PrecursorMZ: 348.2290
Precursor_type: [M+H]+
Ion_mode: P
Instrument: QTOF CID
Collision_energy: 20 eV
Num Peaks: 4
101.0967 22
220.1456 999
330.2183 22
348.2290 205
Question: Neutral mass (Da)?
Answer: 347.2209
Question: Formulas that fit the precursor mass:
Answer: C19H29N3O3 (+2.4 ppm), C18H34ClNO3 (-2.9 ppm), C14H30ClN7O (+4.9 ppm), C14H29F4N3O2 (+6.1 ppm), C14H27F2N7O (-8.0 ppm); 19 CHNOPSFCl formulas within 10 ppm
Question: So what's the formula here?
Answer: C19H29N3O3
Question: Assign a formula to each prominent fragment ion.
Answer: 220.1456 C12H18N3O+
Question: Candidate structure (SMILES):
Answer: CCC(CC)(CO)C(=O)N1CC2CCCC2(c2nnc(C3CC3)o2)C1
